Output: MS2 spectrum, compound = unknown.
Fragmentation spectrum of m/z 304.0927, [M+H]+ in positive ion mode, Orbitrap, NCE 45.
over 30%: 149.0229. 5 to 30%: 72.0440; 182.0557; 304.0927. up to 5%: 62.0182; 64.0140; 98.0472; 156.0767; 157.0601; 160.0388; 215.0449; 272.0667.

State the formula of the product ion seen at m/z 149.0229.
C8H5O3+
Which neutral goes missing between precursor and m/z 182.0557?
C7H6O2
What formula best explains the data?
C14H13N3O5
Unsaturation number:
10
List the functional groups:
amide; methoxy; benzene ring; pyrimidine
Which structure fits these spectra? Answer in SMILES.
COc1ncc(NC(=O)c2ccc3c(c2)OCO3)c(OC)n1
